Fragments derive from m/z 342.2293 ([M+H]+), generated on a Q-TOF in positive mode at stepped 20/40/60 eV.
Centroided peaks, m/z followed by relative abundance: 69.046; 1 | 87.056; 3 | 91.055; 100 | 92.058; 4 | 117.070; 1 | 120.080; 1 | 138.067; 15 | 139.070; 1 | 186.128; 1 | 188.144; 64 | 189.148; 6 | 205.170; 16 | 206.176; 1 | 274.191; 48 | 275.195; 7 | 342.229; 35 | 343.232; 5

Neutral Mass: 341.2216
Precursor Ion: C19H28N5O+
Fragments: 274.191 C16H24N3O+, 205.170 C13H21N2+, 188.144 C13H18N+, 138.067 C6H8N3O+, 91.055 C7H7+, 87.056 C3H7N2O+
Diagnostic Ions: 91.055 = benzyl/tropylium
Formula: C19H27N5O
Rdbe: 9
Groups: tertiary amine; urea; benzene ring; piperidine; imidazole
Smiles: CC1CC(NC(=O)NCCn2ccnc2)CCN1Cc1ccccc1
